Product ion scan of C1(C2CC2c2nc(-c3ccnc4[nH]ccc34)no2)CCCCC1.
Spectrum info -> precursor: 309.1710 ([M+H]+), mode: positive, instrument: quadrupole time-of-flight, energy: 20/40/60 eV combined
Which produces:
105.0454 5
117.0454 4
118.0527 6
144.0561 29
158.0593 4
159.0647 7
160.0513 48
226.0854 10
309.1718 100
CCS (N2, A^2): 187.5
